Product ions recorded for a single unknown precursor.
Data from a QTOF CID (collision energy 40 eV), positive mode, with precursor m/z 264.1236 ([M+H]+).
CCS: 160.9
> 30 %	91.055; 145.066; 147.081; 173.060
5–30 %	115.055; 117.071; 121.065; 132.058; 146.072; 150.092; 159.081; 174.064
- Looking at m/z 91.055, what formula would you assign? C7H7+
- Which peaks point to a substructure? 91.055 = benzyl/tropylium
- Deduce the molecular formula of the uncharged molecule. C14H17NO4
- What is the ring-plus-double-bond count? 7
- Present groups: carboxylic acid; lactam; methoxy; benzene ring
- Structure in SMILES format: COc1ccc(C2C(C(=O)O)CCC(=O)N2C)cc1
